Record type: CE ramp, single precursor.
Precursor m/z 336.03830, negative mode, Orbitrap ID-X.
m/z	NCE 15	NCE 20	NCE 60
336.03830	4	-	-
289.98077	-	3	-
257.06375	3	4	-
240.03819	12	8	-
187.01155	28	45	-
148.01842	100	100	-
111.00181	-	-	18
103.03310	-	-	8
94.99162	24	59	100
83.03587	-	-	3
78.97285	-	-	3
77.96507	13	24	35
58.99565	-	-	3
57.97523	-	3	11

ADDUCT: [M-H]-
FRAGMENTS: 240.03819 C8H10N5S2-; 187.01155 C5H7N4S2-; 148.01842 C3H6N3O2S-; 111.00181 C4H3N2S-; 77.96507 NO2S-
FORMULA: C8H15N7O2S3
CLASS: Thiazoles
SMILES: NC(N)=Nc1nc(CSCCC(N)=NS(N)(=O)=O)cs1
NAME: famotidine
